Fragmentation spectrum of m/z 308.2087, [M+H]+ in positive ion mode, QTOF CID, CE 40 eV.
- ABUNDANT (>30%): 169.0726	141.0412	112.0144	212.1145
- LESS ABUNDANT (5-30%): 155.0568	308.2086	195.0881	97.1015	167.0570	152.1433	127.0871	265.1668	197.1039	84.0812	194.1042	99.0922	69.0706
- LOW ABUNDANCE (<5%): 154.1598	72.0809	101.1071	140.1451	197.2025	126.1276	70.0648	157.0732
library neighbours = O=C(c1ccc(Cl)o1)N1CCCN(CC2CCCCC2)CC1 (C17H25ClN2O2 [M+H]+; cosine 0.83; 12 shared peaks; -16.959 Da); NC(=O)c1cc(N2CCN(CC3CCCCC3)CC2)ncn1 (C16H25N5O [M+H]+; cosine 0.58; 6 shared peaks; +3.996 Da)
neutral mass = 307.2008
formula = C15H25N5O2
rdbe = 6
groups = amide; tertiary amine
smiles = O=C(c1nc(=O)[nH][nH]1)N1CCCN(CC2CCCCC2)CC1
name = 5-[4-(cyclohexylmethyl)-1,4-diazepane-1-carbonyl]-2,3-dihydro-1H-1,2,4-triazol-3-one
